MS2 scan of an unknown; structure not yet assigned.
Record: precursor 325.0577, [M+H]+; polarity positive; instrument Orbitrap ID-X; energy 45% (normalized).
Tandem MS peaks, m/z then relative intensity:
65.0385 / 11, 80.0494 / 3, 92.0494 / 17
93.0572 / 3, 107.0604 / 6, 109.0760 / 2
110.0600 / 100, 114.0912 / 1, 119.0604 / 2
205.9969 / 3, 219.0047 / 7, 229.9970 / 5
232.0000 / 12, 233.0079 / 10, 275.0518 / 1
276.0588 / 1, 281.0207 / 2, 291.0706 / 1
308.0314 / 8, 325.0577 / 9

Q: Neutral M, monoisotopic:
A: 324.0503
Q: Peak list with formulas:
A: 308.0314 C16H10N3S2+, 233.0079 C10H7N3S2+, 232.0000 C10H6N3S2+, 229.9970 C11H6N2S2+, 219.0047 C10H7N2S2+, 107.0604 C6H7N2+, 92.0494 C6H6N+, 80.0494 C5H6N+
Q: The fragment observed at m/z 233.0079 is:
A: C10H7N3S2+
Q: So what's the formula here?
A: C16H12N4S2
Q: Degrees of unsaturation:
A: 13
Q: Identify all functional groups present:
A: pyridine, thiophene, pyrimidine
Q: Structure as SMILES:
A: c1ccc(CNc2ncnc3scc(-c4cccs4)c23)nc1
